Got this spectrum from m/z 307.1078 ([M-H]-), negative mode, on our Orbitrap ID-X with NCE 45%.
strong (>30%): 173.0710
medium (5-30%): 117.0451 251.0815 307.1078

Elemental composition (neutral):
C18H16N2O3
Can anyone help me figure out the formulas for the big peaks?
251.0815 C15H11N2O2-
Single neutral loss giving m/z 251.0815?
C3H4O
double_bond_equivalents:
12
Canonical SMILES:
CCC(=O)Nc1ccc(-c2nc3c(C)cccc3c(=O)o2)cc1
